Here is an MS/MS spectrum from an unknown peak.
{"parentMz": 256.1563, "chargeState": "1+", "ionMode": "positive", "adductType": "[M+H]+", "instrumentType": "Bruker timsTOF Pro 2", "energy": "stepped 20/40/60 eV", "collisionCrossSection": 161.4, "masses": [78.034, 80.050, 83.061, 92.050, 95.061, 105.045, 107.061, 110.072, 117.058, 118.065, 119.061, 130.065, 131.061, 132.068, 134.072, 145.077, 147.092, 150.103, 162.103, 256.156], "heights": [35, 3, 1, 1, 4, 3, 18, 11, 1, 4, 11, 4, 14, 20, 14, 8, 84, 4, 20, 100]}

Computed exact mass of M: 255.1484
Looking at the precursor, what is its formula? C14H18N5+
Identify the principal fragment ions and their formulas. 162.103 C9H12N3+, 147.092 C9H11N2+, 132.068 C8H8N2+, 107.061 C6H7N2+, 78.034 C5H4N+
Fragment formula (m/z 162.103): C9H12N3+
The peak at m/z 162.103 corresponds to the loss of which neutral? C5H6N2
Top-ranked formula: C14H17N5
Calculate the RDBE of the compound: 9
Groups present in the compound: pyridine, pyrrolidine, pyrimidine
Best-matching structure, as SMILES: Cc1cc(NC2CCN(c3ccccn3)C2)ncn1
